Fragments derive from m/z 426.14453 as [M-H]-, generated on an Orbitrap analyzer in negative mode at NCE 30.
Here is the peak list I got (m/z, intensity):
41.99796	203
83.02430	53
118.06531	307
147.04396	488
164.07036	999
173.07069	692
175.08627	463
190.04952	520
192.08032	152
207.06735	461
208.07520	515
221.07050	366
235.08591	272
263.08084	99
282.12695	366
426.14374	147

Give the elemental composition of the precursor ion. C25H20N3O4-. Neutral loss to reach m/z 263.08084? C9H9NO2. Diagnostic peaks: 41.99796 = cyanate. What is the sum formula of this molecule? C25H21N3O4. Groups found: carboxylic acid; amide; benzene ring. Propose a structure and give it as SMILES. O=C(Cn1nc(-c2cccc3ccccc23)ccc1=O)NC(Cc1ccccc1)C(=O)O.
